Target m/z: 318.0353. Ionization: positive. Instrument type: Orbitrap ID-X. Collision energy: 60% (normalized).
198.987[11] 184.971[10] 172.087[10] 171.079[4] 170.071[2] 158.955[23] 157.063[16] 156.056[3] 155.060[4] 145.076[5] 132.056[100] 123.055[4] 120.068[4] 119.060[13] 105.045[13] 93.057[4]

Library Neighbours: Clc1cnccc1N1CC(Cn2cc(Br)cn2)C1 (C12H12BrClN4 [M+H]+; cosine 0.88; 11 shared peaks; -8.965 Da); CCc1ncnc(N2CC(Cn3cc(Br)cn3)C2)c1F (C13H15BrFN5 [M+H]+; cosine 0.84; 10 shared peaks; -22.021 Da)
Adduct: [M+H]+
Formula: C13H12BrN5
Fragments: 158.955 C4H4BrN2+, 157.063 C9H7N3+, 132.056 C7H6N3+
Smiles: N#Cc1cc(N2CC(Cn3cc(Br)cn3)C2)ccn1
